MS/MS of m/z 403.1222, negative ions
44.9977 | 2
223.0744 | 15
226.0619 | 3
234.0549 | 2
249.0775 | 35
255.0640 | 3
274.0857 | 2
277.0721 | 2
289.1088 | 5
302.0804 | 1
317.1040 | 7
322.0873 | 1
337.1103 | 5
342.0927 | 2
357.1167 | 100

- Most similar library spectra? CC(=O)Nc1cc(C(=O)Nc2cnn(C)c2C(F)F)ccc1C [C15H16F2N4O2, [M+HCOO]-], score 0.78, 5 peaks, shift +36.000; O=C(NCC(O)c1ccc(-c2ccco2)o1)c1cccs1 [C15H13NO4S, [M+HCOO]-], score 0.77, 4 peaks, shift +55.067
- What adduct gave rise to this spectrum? [M+HCOO]-
- what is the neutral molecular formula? C18H16F2N4O2
- Which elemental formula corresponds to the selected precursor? C19H17F2N4O4-
- Fragmentation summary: 357.1167 C18H15F2N4O2-, 337.1103 C18H14FN4O2-, 317.1040 C18H13N4O2-, 289.1088 C17H13N4O-, 249.0775 C14H9N4O-
- Identify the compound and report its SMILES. Cn1c(=O)[nH]c2ncc(-c3cccc(C(=O)NC4(C(F)F)CC4)c3)cc21
- Instrument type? Orbitrap ID-X
- Collision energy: stepped or merged NCE 15/20/60
